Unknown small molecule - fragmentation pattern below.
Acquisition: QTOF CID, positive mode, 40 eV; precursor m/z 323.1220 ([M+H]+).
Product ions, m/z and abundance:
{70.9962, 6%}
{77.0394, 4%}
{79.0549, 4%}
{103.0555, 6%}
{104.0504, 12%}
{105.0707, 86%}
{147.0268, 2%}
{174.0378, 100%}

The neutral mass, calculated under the [M+H]+ assumption, is 323.1220 - 1.0073 = 322.1147 Da.
Q: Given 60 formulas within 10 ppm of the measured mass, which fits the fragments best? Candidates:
C16H19FN2O2S -1.3 ppm, 100%
C10H18F4N2O5 -1.4 ppm, 100%
C13H17F3N2O4 +2.1 ppm, 100%
C19H18N2OS +2.3 ppm, 100%
The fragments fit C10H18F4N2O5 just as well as C19H18N2OS, but the true formula is C19H18N2OS (+2.3 ppm, RDBE 12).
Diagnostic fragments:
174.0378 C10H8NS+, loss of C9H11NO
105.0707 C8H9+, loss of C11H10N2OS
104.0504 C7H6N+, loss of C12H13NOS
103.0555 C8H7+, loss of C11H12N2OS
77.0394 C6H5+, loss of C13H14N2OS; phenyl
Assigned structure CC(C(=O)NCc1csc(-c2ccccc2)n1)c1ccccc1; molecular formula C19H18N2OS.
